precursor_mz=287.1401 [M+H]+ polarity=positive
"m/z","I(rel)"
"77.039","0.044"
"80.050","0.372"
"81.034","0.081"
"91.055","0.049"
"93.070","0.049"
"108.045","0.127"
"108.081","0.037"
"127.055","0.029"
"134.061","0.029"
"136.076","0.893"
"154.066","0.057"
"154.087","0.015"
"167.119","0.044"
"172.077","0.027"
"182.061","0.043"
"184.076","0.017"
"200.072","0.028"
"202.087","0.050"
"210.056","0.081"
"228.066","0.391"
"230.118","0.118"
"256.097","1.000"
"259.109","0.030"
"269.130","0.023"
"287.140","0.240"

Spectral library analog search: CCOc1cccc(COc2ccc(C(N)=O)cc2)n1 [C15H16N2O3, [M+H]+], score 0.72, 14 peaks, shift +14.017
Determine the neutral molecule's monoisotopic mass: 286.1317
Possible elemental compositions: C8H20ClFN6O2 (+2.8 ppm), C16H18N2O3 (+3.8 ppm), C12H24ClFO4 (-6.6 ppm), C11H19ClN6O (+6.8 ppm), C11H24F2N2S2 (-7.2 ppm); 31 CHNOPSFCl formulas within 10 ppm
Formula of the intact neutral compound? C16H18N2O3
Key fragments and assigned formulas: 256.097 C15H14NO3+; 230.118 C14H16NO2+; 228.066 C13H10NO3+; 210.056 C13H8NO2+; 154.066 C11H8N+; 136.076 C8H10NO+; 108.045 C6H6NO+; 80.050 C5H6N+
Name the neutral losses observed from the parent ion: CH5N (methylamine) to 256.097
Please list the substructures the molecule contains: amide; benzene ring; pyridine
Output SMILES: CCOc1cccc(COc2ccccc2C(=O)NC)n1
Which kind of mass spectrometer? Bruker timsTOF Pro 2
Which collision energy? 20/40/60 eV combined
